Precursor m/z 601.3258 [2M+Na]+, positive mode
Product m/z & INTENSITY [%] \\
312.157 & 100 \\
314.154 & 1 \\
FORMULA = C17H23NO3
FRAGMENTS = 312.157 C17H23NNaO3+
INSTRUMENT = Bruker timsTOF Pro 2
COLLISION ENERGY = 60 eV
CCS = 247.0
